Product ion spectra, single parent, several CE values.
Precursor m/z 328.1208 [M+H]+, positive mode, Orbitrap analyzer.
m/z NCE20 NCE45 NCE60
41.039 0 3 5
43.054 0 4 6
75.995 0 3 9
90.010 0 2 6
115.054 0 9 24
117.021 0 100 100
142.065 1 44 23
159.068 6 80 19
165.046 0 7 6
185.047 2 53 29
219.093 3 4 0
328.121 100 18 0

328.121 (C18H19ClN3O+) dominates at low energy and 117.021 (C4H6ClN2+) at high energy.
FRAGMENTS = 185.047 C8H10ClN2O+, 159.068 C7H12ClN2+, 142.065 C10H8N+, 117.021 C4H6ClN2+
FORMULA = C18H18ClN3O
SMILES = CCCc1nn(C)c(C(=O)Nc2ccc3ccccc3c2)c1Cl
